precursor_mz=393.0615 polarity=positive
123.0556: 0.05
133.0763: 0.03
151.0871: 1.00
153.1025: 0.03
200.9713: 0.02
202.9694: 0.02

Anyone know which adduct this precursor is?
[M+H]+
Calc. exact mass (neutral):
392.0536
Molecular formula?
C18H18BrFN2O2
Parent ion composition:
C18H19BrFN2O2+
MS2 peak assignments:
151.0871 C8H11N2O+; 123.0556 C6H7N2O+
What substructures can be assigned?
amide, benzene ring, pyridine, aryl fluoride, aryl bromide
Any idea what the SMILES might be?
CC(CC(=O)N1CCCc2cc[nH]c(=O)c21)c1ccc(F)c(Br)c1
Known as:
1-[3-(3-bromo-4-fluorophenyl)butanoyl]-1,2,3,4,7,8-hexahydro-1,7-naphthyridin-8-one
Instrument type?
Bruker timsTOF Pro 2
Which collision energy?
40 eV
CCS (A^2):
175.8
